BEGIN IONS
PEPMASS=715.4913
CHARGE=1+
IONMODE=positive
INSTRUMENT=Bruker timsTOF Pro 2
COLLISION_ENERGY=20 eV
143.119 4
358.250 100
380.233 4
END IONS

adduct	[2M+H]+
formula	C21H31N3O2
fragments	358.250 C21H32N3O2+; 143.119 C7H15N2O+
smiles	c1(C2(CNC(=O)NC3CCN(C(=O)CC)C3)CCC2)ccc(C)c(C)c1
